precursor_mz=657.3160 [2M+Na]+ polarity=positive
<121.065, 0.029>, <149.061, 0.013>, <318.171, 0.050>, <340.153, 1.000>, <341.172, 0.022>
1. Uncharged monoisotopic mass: 317.1627
2. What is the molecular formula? C18H23NO4
3. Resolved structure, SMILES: COc1cc(C(=O)N2CCC(C(=O)O)C3CCCC32)ccc1C
4. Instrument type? Bruker timsTOF Pro 2
5. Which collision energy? 60 eV
6. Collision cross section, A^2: 264.2
